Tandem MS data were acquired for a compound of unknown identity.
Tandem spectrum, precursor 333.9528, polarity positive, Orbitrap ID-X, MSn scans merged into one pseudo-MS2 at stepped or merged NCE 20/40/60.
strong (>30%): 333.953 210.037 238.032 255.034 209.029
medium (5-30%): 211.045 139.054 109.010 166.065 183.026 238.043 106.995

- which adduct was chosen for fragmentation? [M+H]+
- MolecularFormula: C14H8BrNO2S
- Give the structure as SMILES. OC(=O)c1ccc2nc(-c3ccccc3Br)sc2c1
- State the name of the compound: 2-(2-bromophenyl)-1,3-benzothiazole-6-carboxylic acid
